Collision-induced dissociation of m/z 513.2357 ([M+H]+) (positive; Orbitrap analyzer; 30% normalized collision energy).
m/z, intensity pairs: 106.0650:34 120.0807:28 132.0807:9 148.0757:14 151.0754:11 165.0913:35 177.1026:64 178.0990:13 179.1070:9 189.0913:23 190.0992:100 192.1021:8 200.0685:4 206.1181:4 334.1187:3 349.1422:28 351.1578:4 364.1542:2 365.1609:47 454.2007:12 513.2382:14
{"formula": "C29H31F3N2O3", "name": "Almorexant", "smiles": "CNC(=O)C(c1ccccc1)N1CCc2cc(OC)c(OC)cc2C1CCc1ccc(C(F)(F)F)cc1"}
